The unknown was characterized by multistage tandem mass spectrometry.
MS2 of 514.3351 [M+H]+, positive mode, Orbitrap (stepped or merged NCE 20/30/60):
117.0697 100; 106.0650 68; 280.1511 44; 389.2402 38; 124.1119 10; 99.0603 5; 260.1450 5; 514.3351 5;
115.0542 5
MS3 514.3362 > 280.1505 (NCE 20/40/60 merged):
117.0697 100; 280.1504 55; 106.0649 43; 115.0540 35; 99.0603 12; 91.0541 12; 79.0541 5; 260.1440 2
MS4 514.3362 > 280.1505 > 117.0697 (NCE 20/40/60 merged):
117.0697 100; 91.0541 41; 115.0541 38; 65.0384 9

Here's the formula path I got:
C29H42F2N5O+ -(C13H22N4)-> C16H20F2NO+ -(C7H11F2NO)-> C9H9+
FORMULA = C29H41F2N5O
SMILES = Cc1nnc(C(C)C)n1C1CC2CCC(C1)N2CCC(NC(=O)C1CCC(F)(F)CC1)c1ccccc1
NAME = Maraviroc
